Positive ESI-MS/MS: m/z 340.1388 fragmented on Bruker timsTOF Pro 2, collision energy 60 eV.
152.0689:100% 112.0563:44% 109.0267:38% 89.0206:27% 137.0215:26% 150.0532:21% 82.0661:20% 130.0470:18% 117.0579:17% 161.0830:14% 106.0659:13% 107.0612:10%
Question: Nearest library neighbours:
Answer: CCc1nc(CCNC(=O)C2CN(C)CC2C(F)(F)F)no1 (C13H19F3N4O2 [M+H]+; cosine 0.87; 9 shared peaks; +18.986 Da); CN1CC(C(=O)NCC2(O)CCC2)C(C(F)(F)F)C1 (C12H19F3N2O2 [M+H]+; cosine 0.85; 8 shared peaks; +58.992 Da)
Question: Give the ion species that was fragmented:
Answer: [M+H]+
Question: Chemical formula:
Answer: C15H16F3N5O
Question: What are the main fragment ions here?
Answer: 152.0689 C6H9F3N+, 150.0532 C6H7F3N+, 137.0215 C5H4F3O+, 109.0267 C4H4F3+, 89.0206 C4H3F2+
Question: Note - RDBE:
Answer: 9
Question: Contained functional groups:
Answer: amide, tertiary amine, pyridine, pyrrolidine, pyrazole, trifluoromethyl
Question: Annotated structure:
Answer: CN1CC(C(=O)Nc2c[nH]nc2-c2ccccn2)C(C(F)(F)F)C1
